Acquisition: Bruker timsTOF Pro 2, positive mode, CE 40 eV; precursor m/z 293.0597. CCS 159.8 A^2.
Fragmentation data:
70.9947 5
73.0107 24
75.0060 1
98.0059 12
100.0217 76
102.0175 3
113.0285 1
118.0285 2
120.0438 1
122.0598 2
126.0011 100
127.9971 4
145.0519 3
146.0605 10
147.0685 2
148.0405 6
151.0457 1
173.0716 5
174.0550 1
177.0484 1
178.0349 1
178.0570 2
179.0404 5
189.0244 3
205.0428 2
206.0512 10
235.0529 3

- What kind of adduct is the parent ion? [M+H]+
- Predicted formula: C13H12N2O4S
- Structure, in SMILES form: Cc1ncsc1C(=O)Nc1cccc(OCC(=O)O)c1
